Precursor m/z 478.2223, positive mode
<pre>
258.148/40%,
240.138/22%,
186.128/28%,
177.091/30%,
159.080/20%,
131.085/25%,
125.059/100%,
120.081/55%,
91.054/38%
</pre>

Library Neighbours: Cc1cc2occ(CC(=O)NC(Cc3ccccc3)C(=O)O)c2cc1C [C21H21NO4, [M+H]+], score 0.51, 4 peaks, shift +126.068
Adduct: [M+H-H2O]+
Candidate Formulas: C28H33NO7 (-0.2 ppm), C19H39ClFNO10 (+1.9 ppm), C26H32F3NO5 (+4.7 ppm); 111 CHNOPSFCl formulas within 5 ppm
Formula: C28H33NO7
Rdbe: 13
Class: Cytochalasans
Smiles: CC1CC=CC2C3OC3(C)C(C)C3C(Cc4ccccc4)NC(=O)C23OC(=O)OC=CC(C)(O)C1=O
Reported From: Mariannaea elegans, Aspergillus flavipes, Aspergillus clavatus, Rosellinia necatrix, among others
Instrument: Orbitrap ID-X
Collision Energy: 30% (normalized)
